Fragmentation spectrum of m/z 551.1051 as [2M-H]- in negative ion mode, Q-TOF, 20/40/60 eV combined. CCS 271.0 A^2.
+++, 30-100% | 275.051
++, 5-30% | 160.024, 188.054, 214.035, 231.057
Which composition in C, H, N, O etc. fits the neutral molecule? C13H12N2O3S. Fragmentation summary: 160.024 C9H6NS-. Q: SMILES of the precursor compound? n1cccc(-c2ccc(C(=O)NC(C)C(=O)O)s2)c1.
